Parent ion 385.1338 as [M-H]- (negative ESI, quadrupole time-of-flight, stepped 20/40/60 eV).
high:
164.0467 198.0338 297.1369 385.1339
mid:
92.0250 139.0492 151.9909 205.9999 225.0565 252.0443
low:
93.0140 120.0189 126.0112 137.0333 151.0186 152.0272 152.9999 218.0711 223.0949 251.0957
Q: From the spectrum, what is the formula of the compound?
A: C19H22N4O3S
Q: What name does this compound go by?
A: ethyl 4-amino-2-{[1-oxo-1-(1,2,3,4-tetrahydroisoquinolin-2-yl)propan-2-yl]sulfanyl}pyrimidine-5-carboxylate
Q: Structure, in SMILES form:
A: CCOC(=O)c1cnc(SC(C)C(=O)N2CCc3ccccc3C2)nc1N
